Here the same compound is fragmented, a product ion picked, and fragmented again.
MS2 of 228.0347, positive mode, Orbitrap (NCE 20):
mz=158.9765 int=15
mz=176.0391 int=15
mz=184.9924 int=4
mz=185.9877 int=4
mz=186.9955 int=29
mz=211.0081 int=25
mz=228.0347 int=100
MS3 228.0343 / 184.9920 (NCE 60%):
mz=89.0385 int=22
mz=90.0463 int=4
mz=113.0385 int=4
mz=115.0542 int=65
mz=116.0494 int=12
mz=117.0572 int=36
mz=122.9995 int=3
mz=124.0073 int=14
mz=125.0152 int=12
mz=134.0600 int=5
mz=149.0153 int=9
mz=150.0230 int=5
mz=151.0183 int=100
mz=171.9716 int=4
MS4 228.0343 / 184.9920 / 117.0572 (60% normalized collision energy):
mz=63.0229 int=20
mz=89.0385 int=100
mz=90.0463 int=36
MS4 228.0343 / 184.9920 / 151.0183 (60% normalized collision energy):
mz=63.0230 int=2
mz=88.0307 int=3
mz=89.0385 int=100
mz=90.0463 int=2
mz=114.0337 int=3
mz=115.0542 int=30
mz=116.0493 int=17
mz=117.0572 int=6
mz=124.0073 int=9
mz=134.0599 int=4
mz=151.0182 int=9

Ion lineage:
C11H12Cl2N+, minus C2H5N gives C9H7Cl2+
Q: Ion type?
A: [M+H]+
Q: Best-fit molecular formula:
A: C11H11Cl2N
Q: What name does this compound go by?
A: Amitifadine
Q: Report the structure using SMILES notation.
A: Clc1ccc(C23CNCC2C3)cc1Cl
